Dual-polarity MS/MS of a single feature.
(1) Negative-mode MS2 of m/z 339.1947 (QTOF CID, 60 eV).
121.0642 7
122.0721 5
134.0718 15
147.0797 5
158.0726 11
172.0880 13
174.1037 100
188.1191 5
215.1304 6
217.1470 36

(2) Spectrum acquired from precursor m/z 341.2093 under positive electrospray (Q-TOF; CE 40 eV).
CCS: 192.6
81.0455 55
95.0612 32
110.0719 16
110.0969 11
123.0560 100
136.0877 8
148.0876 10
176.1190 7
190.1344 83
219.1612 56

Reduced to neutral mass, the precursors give 340.2020 from 339.1947 as [M-H]-; 340.2020 from 341.2093 as [M+H]+.
FORMULA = C18H24N6O
FRAGMENTS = from the [M-H]- precursor, 217.1470 C12H17N4-, 174.1037 C10H12N3-, 172.0880 C10H10N3-, 158.0726 C9H8N3-, 134.0718 C7H8N3-
SMILES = O=C(CCc1c[nH]cn1)N1CC(c2nc(C3CC3)n[nH]2)C(C2CC2)C1
